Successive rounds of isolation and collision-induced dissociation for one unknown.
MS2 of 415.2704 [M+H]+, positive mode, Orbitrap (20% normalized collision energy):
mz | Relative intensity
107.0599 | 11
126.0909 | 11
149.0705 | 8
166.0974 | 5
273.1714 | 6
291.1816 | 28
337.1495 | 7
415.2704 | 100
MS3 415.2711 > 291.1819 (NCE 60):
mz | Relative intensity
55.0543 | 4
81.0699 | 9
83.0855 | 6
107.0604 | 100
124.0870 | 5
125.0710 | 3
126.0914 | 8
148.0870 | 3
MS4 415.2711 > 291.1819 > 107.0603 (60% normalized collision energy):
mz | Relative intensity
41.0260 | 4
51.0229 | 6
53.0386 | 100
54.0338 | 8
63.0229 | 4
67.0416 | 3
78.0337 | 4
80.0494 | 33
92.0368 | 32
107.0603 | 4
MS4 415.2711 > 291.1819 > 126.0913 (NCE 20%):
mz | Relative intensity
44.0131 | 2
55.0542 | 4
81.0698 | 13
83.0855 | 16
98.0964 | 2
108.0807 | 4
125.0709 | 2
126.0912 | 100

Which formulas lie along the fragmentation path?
C23H35N4O3+ -(C8H12O)-> C15H23N4O2+ -(C9H16N2O2)-> C6H7N2+
C23H35N4O3+ -(C8H12O)-> C15H23N4O2+ -(C8H11N3O)-> C7H12NO+
1. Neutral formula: C23H34N4O3
2. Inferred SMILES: N(Cc1ccc(NC(C)=O)nc1)C(=O)C1CCC(NC(=O)CC2CCCCC2)CC1
